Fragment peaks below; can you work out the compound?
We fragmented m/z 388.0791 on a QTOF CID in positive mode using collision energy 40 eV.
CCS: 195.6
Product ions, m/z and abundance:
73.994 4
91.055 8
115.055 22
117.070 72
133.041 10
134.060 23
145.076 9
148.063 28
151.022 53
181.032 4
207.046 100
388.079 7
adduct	[M+H]+
formula	C18H17N3O3S2
name	N-[5-(4-methoxyphenyl)-1,3,4-thiadiazol-2-yl]-2,3-dihydro-1H-indene-5-sulfonamide
smiles	COc1ccc(-c2nnc(NS(=O)(=O)c3ccc4c(c3)CCC4)s2)cc1
